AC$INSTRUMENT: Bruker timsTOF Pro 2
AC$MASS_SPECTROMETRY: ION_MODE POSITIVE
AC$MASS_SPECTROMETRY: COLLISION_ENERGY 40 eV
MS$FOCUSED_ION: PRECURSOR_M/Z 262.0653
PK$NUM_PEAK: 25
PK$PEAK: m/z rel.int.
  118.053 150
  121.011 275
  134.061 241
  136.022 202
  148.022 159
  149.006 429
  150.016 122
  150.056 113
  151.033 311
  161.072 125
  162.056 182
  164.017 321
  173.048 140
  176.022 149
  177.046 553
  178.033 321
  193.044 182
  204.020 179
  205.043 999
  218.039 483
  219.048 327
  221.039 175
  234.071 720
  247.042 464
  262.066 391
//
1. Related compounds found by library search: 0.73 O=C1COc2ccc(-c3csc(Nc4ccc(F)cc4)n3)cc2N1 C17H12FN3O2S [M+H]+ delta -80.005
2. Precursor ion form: [M+H]+
3. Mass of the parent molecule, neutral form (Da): 261.0572
4. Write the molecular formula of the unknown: C12H11N3O2S
5. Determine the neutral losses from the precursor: CH3 (a methyl radical) to 247.042; CO (carbon monoxide) to 234.071
6. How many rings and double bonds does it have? 9
7. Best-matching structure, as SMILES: CNc1nc(-c2ccc3c(c2)NC(=O)CO3)cs1
